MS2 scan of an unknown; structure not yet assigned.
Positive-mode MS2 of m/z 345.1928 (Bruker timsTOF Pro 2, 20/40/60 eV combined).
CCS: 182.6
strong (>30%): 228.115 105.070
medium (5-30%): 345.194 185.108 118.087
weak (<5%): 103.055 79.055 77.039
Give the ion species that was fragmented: [M+H]+. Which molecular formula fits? C18H24N4O3. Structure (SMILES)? O=C(NCc1nccn1CCc1ccccc1)N1CC(O)CC1CO. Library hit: (2S,4S)-4-hydroxy-2-(hydroxymethyl)-N-{[1-(2-phenylethyl)-1H-imidazol-2-yl]methyl}pyrrolidine-1-carboxamide.
